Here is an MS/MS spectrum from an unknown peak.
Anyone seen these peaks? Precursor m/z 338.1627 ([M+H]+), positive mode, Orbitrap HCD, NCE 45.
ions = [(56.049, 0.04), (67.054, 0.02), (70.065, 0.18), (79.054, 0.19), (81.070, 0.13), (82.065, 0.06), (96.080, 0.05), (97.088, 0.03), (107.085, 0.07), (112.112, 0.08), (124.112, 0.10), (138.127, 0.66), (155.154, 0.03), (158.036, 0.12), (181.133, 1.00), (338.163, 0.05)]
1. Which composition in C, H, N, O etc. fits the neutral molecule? C17H24ClN3O2
2. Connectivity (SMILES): COc1ccc(Cl)cc1NC(=O)NC1CC2CCCC(C1)N2C
